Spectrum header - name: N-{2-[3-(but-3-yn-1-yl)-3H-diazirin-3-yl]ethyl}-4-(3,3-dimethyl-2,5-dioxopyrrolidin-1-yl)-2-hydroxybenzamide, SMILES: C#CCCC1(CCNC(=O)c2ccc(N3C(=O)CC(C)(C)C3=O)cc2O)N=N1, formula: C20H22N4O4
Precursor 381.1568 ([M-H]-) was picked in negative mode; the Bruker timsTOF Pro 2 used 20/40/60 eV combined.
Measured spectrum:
126.056 / 20 [C6H8NO2-]
151.052 / 25 [C7H7N2O2-]
163.051 / 16 [C8H7N2O2-]
217.075 / 19
243.115 / 46 [C14H15N2O2-]
253.099 / 18 [C15H13N2O2-]
273.089 / 16 [C14H13N2O4-]
353.152 / 100 [C20H21N2O4-]
CCS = 200.5
